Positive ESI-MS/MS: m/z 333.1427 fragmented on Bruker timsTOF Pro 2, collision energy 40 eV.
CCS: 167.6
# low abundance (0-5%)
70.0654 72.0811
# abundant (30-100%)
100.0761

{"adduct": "[M+H]+", "candidate_formulas": "C10H25N2O8P (+1.7 ppm), C15H19F3N2O3 (+1.9 ppm), C9H24N4O7S (-3.5 ppm), C14H25N2O3PS (+9.3 ppm), C18H16N6O (-9.4 ppm); 60 CHNOPSFCl formulas within 10 ppm", "formula": "C15H19F3N2O3", "smiles": "FC(F)(F)Oc1ccccc1CN(C)C(=O)CN1CCOCC1"}
